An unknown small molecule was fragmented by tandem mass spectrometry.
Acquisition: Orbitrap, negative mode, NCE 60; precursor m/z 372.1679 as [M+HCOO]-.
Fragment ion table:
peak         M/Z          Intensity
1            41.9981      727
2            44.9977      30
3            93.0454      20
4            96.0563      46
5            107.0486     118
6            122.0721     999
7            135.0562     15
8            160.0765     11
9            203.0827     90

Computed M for [M+HCOO]-: 372.1679 - 44.9982 = 327.1697
Filtering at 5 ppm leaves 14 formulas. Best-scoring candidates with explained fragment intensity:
C17H21N5O2 +0.5 ppm, 100%
C14H22FN5O3 -3.0 ppm, 100%
C12H22ClN9 +3.1 ppm, 100%
C15H26N3O3P -4.5 ppm, 100%
Product-ion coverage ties C17H21N5O2 with C12H22ClN9; formula assigned as C17H21N5O2 (+0.5 ppm, RDBE 10).
Here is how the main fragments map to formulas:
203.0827 C11H11N2O2-, loss of C7H11N3O2
122.0721 C6H8N3-, loss of C12H14N2O4
107.0486 C5H5N3-, loss of C13H17N2O4
96.0563 C4H6N3-, loss of C14H16N2O4
41.9981 CNO-, loss of C17H22N4O3; cyanate
Output: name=1-acetyl-N-[1-(5-ethyl-1H-1,2,4-triazol-3-yl)ethyl]-2,3-dihydro-1H-indole-5-carboxamide; formula=C17H21N5O2; smiles=CCc1nc(C(C)NC(=O)c2ccc3c(c2)CCN3C(C)=O)n[nH]1
